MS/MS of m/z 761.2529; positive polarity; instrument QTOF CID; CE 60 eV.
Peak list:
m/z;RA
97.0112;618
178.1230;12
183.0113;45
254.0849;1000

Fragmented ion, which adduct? [2M+H]+. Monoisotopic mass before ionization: 380.1228. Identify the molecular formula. C18H24N2O3S2. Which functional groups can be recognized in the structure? amide, sulfonamide, benzene ring, thiophene. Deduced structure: CCN(CC)S(=O)(=O)c1cc(C(=O)N(C)Cc2cccs2)ccc1C.
